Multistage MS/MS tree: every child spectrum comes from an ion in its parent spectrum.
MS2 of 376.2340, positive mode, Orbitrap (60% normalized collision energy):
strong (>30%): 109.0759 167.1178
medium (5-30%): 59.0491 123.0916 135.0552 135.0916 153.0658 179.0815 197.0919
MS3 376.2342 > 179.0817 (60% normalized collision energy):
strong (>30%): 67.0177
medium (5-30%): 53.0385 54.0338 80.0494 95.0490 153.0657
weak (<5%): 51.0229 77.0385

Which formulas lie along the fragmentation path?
C19H30N5O3+ -(C10H19N3O)-> C9H11N2O2+
1. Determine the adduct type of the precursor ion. [M+H]+
2. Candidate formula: C19H29N5O3
3. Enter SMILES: COCCn1nc(C)c(CN(C)C(=O)c2n[nH]c3c2CC(C)OC3C)c1C
